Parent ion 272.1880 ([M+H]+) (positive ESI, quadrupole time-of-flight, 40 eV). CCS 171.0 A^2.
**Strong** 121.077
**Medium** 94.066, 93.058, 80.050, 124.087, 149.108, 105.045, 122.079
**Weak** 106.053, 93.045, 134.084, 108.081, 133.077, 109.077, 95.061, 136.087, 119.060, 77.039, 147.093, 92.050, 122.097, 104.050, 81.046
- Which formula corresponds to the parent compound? C15H21N5
- Title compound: N-[(4-cyclobutyl-1-methyl-1H-pyrazol-5-yl)methyl]-2,6-dimethylpyrimidin-4-amine
- Elucidated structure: C1CCC1c1cnn(C)c1CNc1cc(C)nc(C)n1
